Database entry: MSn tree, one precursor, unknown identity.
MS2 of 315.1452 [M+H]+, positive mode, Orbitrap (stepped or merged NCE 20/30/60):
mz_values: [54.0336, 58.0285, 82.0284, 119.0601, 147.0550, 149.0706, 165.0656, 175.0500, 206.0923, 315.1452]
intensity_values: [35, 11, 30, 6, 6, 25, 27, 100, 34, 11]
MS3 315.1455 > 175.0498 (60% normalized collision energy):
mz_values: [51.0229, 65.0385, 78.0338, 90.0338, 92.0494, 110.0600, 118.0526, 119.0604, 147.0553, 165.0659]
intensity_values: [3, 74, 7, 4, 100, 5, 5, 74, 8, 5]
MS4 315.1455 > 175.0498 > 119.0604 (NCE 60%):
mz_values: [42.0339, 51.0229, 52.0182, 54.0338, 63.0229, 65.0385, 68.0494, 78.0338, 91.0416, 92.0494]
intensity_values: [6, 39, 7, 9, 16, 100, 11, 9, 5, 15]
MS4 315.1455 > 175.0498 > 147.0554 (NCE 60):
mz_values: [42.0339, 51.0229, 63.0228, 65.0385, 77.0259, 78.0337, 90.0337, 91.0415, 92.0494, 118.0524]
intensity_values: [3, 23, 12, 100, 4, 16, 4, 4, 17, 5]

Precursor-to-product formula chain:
C16H19N4O3+ -(C7H12N2O)-> C9H7N2O2+ -(C2O2)-> C7H7N2+
C16H19N4O3+ -(C7H12N2O)-> C9H7N2O2+ -(CO)-> C8H7N2O+
Top-ranked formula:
C16H18N4O3
Translate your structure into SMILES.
CCc1nocc1CN(C)C(=O)c1ccc2[nH]c(=O)n(C)c2c1
